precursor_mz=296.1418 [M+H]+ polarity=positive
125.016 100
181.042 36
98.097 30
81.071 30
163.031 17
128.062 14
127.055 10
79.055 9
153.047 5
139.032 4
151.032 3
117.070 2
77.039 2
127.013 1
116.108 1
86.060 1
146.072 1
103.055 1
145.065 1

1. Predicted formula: C16H22ClNO2
2. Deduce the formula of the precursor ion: C16H23ClNO2+
3. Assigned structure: O=C(CCCc1ccc(Cl)cc1)NCC1CCCC1O
4. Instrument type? Bruker timsTOF Pro 2
5. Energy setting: 40 eV
6. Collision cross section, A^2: 166.4
